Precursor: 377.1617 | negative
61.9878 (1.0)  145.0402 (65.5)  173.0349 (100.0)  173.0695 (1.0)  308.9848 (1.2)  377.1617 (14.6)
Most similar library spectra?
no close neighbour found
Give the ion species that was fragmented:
[M-H]-
exact_mass_neutral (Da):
378.1692
Which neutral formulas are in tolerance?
C21H22N4O3 (-0.6 ppm), C13H24ClFN8O2 (-1.3 ppm), C17H26F3N2O2P (+1.5 ppm), C16H25F3N4OS (-3.0 ppm); 43 CHNOPSFCl formulas within 5 ppm
Write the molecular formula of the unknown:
C21H22N4O3
Major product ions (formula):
173.0349 C9H5N2O2-, 145.0402 C8H5N2O-
SMILES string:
O=C(Cn1c(=O)[nH]c2ccccc21)N1CCCN(C(=O)c2ccccc2)CC1
Instrument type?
Orbitrap ID-X
Collision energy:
NCE 30%
